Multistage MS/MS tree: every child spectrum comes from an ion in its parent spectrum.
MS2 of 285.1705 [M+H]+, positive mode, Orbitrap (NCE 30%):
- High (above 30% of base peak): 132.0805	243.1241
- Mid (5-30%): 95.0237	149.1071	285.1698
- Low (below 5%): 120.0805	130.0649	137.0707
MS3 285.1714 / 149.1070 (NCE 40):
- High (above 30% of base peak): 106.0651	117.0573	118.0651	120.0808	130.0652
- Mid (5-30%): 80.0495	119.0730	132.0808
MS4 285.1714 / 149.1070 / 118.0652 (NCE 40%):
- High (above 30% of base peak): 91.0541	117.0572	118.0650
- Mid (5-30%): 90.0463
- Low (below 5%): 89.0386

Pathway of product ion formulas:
C16H21N4O+, minus C7H8N2O gives C9H13N2+, minus CH5N gives C8H8N+
Which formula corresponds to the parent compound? C16H20N4O. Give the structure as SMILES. CC(C)n1nccc1C(=O)N1CCCC1c1cccnc1.
